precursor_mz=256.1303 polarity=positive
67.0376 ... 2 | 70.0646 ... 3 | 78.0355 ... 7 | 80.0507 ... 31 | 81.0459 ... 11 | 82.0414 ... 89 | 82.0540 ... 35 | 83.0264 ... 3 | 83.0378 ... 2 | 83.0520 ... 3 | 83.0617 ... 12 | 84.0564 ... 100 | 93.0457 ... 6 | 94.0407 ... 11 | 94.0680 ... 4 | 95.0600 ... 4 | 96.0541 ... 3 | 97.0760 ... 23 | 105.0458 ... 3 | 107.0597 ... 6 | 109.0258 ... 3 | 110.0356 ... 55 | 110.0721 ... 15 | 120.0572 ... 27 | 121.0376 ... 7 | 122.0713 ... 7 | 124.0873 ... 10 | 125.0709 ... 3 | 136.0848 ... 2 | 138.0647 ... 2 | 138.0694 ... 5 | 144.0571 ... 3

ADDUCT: [M+H]+
FORMULA: C11H17N3O4
FRAGMENTS: 120.0572 C6H6N3+, 110.0356 C4H4N3O+, 97.0760 C5H9N2+, 84.0564 C3H6N3+, 82.0414 C3H4N3+
RDBE: 5
GROUPS: carboxylic acid; amide; methoxy; pyrazole
SMILES: C(=O)(O)C(C)(C)n1cc(NC(=O)CCOC)cn1
INSTRUMENT: Bruker timsTOF Pro 2
COLLISION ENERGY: 60 eV
